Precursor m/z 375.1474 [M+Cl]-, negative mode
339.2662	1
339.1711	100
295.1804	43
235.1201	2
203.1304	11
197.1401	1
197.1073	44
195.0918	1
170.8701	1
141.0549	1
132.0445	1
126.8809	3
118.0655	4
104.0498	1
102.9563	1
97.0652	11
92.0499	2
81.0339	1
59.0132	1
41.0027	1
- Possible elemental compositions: C20H24N2O3 (-2.0 ppm), C11H26FN6O3P (-2.4 ppm), C13H29FN4OS2 (+3.9 ppm); 21 CHNOPSFCl formulas within 5 ppm
- Neutral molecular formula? C20H24N2O3
- Ion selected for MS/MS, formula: C20H24ClN2O3-
- Note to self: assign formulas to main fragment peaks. 339.1711 C20H23N2O3-; 295.1804 C19H23N2O-; 118.0655 C8H8N-; 97.0652 C6H9O-
- Which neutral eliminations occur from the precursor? ClH (hydrogen chloride) to 339.1711
- Functional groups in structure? carboxylic acid; amide; benzene ring; pyridine
- 2D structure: c1cc(CCc2cccc(NC(=O)CC(C)(C)CC(=O)O)c2)ccn1
- Instrument: Orbitrap ID-X, MSn scans merged into one pseudo-MS2
- CE: NCE 15/20/40/60 merged
